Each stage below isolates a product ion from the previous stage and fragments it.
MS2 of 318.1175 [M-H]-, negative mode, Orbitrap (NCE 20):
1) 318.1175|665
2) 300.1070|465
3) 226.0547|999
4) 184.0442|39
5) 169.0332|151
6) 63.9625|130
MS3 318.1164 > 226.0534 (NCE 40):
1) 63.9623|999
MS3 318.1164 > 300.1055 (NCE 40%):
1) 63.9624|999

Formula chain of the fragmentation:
C17H20NO3S- -(C7H8)-> C10H12NO3S-
C17H20NO3S- -(H2O)-> C17H18NO2S-
Elemental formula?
C17H21NO3S
Putative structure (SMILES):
Cc1cccc(CS(=O)(=O)NCC(O)Cc2ccccc2)c1
